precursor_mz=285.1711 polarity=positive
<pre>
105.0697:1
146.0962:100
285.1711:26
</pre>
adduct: [M+H]+
neutral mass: 284.1637
candidate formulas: C16H20N4O (+0.4 ppm), C8H22ClFN8 (-0.6 ppm), C8H24N6O3S (+2.7 ppm); 7 CHNOPSFCl formulas within 5 ppm
formula: C16H20N4O
fragments: 146.0962 C10H12N+
name: 6-methyl-1-({5H,6H,8H,9H-[1,2,4]triazolo[4,3-d][1,4]oxazepin-3-yl}methyl)-2,3-dihydro-1H-indole
smiles: Cc1ccc2c(c1)N(Cc1nnc3n1CCOCC3)CC2
instrument: Orbitrap ID-X
collision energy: NCE 20%
